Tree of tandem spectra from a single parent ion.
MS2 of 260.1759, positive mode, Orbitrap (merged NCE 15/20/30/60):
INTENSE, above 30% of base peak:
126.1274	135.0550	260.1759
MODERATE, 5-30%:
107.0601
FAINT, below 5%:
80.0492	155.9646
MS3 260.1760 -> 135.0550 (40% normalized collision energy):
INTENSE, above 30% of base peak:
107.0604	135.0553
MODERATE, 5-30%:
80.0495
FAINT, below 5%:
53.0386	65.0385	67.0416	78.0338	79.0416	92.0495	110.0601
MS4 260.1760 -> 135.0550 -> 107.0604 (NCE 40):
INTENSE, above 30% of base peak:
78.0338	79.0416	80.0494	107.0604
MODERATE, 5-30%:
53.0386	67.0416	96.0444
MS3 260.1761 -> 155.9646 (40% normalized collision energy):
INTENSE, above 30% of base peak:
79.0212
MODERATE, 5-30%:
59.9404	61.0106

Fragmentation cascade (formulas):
C15H22N3O+ -(C8H15N)-> C7H7N2O+ -(CO)-> C6H7N2+
Question: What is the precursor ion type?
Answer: [M+H]+
Question: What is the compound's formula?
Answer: C15H21N3O
Question: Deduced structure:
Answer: c1nccc(C)c1NC(=O)N1CCC2(CCCC2)C1
